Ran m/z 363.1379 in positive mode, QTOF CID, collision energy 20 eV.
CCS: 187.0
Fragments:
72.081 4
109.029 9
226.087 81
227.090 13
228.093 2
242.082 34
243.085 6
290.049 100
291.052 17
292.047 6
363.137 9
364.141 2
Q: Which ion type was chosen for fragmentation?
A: [M+H]+
Q: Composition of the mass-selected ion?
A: C18H23N2O4S+
Q: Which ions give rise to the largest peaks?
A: 290.049 C14H12NO4S+, 226.087 C14H12NO2+, 109.029 C6H5O2+, 72.081 C4H10N+
Q: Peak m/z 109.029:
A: C6H5O2+
Q: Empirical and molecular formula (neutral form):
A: C18H22N2O4S
Q: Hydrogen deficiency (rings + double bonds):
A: 9
Q: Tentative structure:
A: CCN(CC)S(=O)(=O)c1ccc2c(c1)CCN2C(=O)c1occc1C
